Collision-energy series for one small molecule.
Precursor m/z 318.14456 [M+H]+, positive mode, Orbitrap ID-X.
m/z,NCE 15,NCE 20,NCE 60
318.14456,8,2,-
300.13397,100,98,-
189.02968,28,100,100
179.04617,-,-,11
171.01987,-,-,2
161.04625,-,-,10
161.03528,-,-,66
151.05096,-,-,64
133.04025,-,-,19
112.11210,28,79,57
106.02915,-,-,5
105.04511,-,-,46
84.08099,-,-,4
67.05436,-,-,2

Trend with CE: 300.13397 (C16H18N3O3+) dominant early, 189.02968 (C9H5N2O3+) dominant late.
Q: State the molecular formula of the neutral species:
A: C16H19N3O4
Q: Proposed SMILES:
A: CC(C)(O)C1CCCN1C(=O)c1ccc2[nH]c(=O)c(=O)[nH]c2c1
